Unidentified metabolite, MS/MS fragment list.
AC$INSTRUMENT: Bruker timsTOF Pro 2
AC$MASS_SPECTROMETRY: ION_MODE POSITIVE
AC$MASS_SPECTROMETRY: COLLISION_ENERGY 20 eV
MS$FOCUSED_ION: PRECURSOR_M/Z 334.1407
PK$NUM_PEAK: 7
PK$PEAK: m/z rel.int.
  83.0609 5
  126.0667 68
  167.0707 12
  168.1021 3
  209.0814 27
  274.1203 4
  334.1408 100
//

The [M+H]+ assignment implies a neutral mass of 334.1407 - 1.0073 = 333.1334 Da.
We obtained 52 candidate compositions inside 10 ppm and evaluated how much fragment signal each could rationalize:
C13H20FN3O6 -0.6 ppm, 100%
C16H19N3O5 +2.9 ppm, 100%
C14H16FN7O2 -4.6 ppm, 100%
Tie-break: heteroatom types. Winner C16H19N3O5 (+2.9 ppm, RDBE 9); runner-up C13H20FN3O6 needs more element kinds.
Annotated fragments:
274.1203 C14H16N3O3+, loss of acetic acid (C2H4O2)
209.0814 C11H13O4+, loss of C5H7N3O
168.1021 C9H14NO2+, loss of C7H6N2O3
167.0707 C9H11O3+, loss of C7H9N3O2
126.0667 C5H8N3O+, loss of C11H12O4
83.0609 C4H7N2+, loss of C12H13NO5
Parts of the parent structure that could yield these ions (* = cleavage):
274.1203 *C(NC(=O)c1ccnn1C)c1ccc(OC)c(OC)c1
209.0814 *C(CC(=O)O)c1ccc(OC)c(OC)c1
168.1021 *NC(*)c1ccc(OC)c(OC)c1
126.0667 *NC(=O)c1ccnn1C
Candidate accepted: COc1ccc(C(CC(=O)O)NC(=O)c2ccnn2C)cc1OC, C16H19N3O5.
